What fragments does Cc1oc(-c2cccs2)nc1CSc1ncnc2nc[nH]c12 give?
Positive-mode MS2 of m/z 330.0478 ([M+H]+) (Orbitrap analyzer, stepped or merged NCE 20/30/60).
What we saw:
+++ >30%: 110.006; 178.032. ++ 5-30%: 43.018; 69.033; 153.023; 330.047. + <5%: 110.990.
